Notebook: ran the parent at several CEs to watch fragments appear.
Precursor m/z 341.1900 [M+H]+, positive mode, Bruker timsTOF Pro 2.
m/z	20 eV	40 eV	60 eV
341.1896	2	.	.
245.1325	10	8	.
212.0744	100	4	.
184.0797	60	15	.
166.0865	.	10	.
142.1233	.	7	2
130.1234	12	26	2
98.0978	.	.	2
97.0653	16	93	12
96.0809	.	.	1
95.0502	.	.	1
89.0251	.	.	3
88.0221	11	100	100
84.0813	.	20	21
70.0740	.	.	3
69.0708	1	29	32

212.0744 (C10H14NO2S+) dominates at low energy and 88.0221 (C3H6NS+) at high energy.
Q: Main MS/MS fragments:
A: 212.0744 C10H14NO2S+; 184.0797 C9H14NOS+; 130.1234 C7H16NO+; 97.0653 C6H9O+; 88.0221 C3H6NS+; 84.0813 C5H10N+; 69.0708 C5H9+
Q: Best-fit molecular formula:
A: C17H28N2O3S
Q: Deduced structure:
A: CCOC1CCN(C(=O)C2CSCN2C(=O)C2CCCC2)CC1
